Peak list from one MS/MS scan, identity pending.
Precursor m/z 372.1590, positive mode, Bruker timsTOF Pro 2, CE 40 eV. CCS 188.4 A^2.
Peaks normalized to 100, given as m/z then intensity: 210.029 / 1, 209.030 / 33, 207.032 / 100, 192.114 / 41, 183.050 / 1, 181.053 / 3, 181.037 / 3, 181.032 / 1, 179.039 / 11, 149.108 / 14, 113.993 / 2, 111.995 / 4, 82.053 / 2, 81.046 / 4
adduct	[M+H]+
formula	C19H22ClN5O
smiles	CCc1nc2ccc(Cl)cn2c1C(=O)N1CCC(Cc2ncc[nH]2)CC1
